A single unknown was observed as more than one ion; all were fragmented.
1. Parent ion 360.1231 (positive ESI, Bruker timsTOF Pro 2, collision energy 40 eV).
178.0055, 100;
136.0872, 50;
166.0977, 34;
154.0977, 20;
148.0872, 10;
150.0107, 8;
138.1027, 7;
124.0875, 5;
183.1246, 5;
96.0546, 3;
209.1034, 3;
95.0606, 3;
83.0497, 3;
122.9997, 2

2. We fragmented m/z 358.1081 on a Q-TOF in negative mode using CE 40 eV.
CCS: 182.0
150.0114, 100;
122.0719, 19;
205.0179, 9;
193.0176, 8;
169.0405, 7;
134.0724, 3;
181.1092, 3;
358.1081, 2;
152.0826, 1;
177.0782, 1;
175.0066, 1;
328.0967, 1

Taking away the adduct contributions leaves 359.1158 from 360.1231 as [M+H]+, 359.1154 from 358.1081 as [M-H]-.
What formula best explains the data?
C17H18ClN5O2
Which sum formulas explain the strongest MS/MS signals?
from the [M+H]+ precursor, 178.0055 C9H5ClNO+; 166.0977 C8H12N3O+; 154.0977 C7H12N3O+; 148.0872 C8H10N3+; 136.0872 C7H10N3+
Canonical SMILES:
Cc1nnc(C2OCCC2CNC(=O)c2[nH]c3ccccc3c2Cl)[nH]1
Common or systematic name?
3-chloro-N-{[(2S,3S)-2-(5-methyl-4H-1,2,4-triazol-3-yl)oxolan-3-yl]methyl}-1H-indole-2-carboxamide
